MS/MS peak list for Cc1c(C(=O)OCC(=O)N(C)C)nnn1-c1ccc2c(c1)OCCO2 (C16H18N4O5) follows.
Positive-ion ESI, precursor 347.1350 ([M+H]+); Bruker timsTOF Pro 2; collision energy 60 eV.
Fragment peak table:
#m/z, Rel. Int. %, label
77.039, 16, C6H5+
79.054, 4, C6H7+
89.039, 13, C7H5+
91.018, 7, C6H3O+
104.050, 20, 
107.013, 20, C6H3O2+
116.050, 13, 
117.058, 11, 
119.013, 14, C7H3O2+
132.045, 43, 
134.060, 10, 
135.045, 16, C8H7O2+
160.040, 100, 
162.056, 24, 
176.071, 14, 
188.071, 8, 
CCS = 182.5
